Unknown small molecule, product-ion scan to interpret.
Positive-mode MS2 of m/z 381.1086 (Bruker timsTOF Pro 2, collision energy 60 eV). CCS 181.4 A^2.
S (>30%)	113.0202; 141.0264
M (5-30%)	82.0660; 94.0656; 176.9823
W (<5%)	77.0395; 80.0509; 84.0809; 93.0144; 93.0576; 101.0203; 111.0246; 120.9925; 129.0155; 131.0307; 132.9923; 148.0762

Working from [M+H]+: M = 381.1086 - 1.0073 = 380.1013 Da.
For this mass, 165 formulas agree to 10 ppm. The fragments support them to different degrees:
C11H18F2N8OS2 0.0 ppm, 100%
C15H19F3N2O4S -1.2 ppm, 100%
C13H13F5N6O2 -1.8 ppm, 100%
C18H18F2N2O3S +1.9 ppm, 100%
NOTE: C18H18F2N2O3S and C13H13F5N6O2 tie on coverage -> reporting C18H18F2N2O3S (+1.9 ppm, RDBE 10)
Can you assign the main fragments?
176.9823 C6H3F2O2S+, loss of C12H16N2O
113.0202 C6H3F2+, loss of C12H16N2O3S
94.0656 C6H8N+, loss of C12H11F2NO3S
82.0660 C5H8N+, loss of C13H11F2NO3S
Substructures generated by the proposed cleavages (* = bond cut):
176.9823 *S(=O)(=O)c1cccc(F)c1F
113.0202 *c1cccc(F)c1F
94.0656 *Nc1ccccc1
82.0660 *C1CCN(*)CC1
Structure: O=C(Nc1ccccc1)C1CCN(S(=O)(=O)c2cccc(F)c2F)CC1 (C18H18F2N2O3S).
